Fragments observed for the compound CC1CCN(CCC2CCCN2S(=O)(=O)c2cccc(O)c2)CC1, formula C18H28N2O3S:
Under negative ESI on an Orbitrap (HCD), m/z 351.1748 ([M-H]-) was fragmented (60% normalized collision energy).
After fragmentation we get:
(41.0029, 2)
(63.9620, 6)
(64.9698, 9)
(82.0056, 9)
(92.0263, 100)
(93.0342, 3)
(95.0134, 14)
(108.0213, 30)
(109.0291, 8)
(155.9883, 8)
